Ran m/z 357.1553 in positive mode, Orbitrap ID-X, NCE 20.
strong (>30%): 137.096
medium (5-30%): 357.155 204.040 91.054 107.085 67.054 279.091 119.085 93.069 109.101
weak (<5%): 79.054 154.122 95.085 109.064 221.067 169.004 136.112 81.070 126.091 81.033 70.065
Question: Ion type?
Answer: [M+H]+
Question: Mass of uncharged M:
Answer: 356.1485
Question: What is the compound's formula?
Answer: C18H20N4O4
Question: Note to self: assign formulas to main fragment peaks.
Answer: 204.040 C9H6N3O3+, 137.096 C9H13O+, 119.085 C9H11+, 109.101 C8H13+, 107.085 C8H11+, 93.069 C7H9+, 91.054 C7H7+, 67.054 C5H7+
Question: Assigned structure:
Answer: Cc1cc(C(=O)NC2C3CCOC3C23CCC3)nc2[nH]c(=O)[nH]c(=O)c12
